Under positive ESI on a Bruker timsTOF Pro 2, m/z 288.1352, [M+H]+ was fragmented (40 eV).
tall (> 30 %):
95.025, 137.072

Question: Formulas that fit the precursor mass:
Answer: C14H22ClNO3 (-3.1 ppm), C15H17N3O3 (+3.2 ppm), C13H14FN7 (-5.4 ppm), C10H23FNO5P (-6.5 ppm); 27 CHNOPSFCl formulas within 10 ppm
Question: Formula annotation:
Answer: C15H17N3O3
Question: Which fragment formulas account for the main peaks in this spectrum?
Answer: 137.072 C7H9N2O+; 95.025 C4H3N2O+
Question: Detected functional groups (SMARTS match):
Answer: carboxylic acid, amide, benzene ring, pyrazole
Question: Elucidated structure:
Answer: CC(C)n1ccc(C(=O)Nc2ccccc2CC(=O)O)n1
